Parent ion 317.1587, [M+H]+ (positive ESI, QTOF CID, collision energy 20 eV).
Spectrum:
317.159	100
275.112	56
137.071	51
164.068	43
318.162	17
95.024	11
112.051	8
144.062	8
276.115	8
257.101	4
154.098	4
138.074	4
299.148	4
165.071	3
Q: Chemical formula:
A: C14H19F3N4O
Q: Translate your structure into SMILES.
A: CC(C)n1nccc1C(=O)NCC12CNCC1(C(F)(F)F)C2
